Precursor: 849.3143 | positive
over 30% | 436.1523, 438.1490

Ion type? [2M+Na]+. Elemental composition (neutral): C21H24ClN5O2. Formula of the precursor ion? C42H48Cl2N10NaO4+. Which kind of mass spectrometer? Bruker timsTOF Pro 2. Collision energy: 40 eV. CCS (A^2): 279.8.
